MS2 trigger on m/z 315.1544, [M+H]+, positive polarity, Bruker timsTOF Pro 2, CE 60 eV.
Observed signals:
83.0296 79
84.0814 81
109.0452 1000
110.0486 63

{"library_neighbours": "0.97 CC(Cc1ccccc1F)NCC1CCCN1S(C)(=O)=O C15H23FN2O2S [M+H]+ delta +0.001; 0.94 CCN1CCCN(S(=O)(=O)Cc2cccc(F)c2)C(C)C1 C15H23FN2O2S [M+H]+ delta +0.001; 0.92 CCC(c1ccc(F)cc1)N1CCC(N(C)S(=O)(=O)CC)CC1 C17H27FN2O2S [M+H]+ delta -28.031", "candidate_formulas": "C15H23FN2O2S (+2.2 ppm), C20H20F2O (-3.5 ppm), C10H24ClFN6S (+4.9 ppm), C17H21F3O2 (-7.1 ppm), C12H25Cl2FN4 (+9.8 ppm); 38 CHNOPSFCl formulas within 10 ppm", "formula": "C15H23FN2O2S", "fragments": "109.0452 C7H6F+, 84.0814 C5H10N+", "groups": "secondary amine, sulfonamide, benzene ring, pyrrolidine, aryl fluoride", "smiles": "CCC(NCC1CCCN1S(C)(=O)=O)c1ccccc1F"}
